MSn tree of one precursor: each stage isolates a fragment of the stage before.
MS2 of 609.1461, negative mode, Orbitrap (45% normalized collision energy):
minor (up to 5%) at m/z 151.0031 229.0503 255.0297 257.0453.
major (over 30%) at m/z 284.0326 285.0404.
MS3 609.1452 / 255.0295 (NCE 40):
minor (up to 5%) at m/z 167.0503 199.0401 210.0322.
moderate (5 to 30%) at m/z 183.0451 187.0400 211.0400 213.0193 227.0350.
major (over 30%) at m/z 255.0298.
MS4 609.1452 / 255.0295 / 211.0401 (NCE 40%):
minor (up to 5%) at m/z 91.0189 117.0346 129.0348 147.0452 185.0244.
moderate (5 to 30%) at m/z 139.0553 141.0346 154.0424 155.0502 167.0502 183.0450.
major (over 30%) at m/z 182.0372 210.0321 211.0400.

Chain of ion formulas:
C27H29O16-, minus C13H22O11 gives C14H7O5-, minus CO2 gives C13H7O3-
Which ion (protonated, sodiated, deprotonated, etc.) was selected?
[M-H]-
Provide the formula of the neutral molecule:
C27H30O16
Which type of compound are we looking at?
Phenylpropanoids and polyketides / Flavonoids
Name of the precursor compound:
Kaempferol 3-O-gentiobioside
Annotation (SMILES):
O=c1c(OC2OC(COC3OC(CO)C(O)C(O)C3O)C(O)C(O)C2O)c(-c2ccc(O)cc2)oc2cc(O)cc(O)c12
